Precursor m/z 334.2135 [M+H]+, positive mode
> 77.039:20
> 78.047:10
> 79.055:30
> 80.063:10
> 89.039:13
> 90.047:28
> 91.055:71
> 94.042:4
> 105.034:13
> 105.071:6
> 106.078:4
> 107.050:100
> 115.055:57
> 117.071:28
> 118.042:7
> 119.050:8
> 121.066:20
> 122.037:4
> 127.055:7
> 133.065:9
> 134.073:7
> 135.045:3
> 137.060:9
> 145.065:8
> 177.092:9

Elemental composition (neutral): C18H27N3O3. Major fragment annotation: 115.055 C9H7+; 107.050 C7H7O+; 91.055 C7H7+. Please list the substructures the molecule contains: methoxy, tertiary amine, urea, benzene ring, piperazine. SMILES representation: COc1ccc(CN2CCN(C(=O)N(C)C)CC2)cc1OC1CC1. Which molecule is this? 4-[(3-cyclopropoxy-4-methoxyphenyl)methyl]-N,N-dimethylpiperazine-1-carboxamide. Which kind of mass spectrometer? Bruker timsTOF Pro 2. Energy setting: 60 eV. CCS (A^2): 184.0.
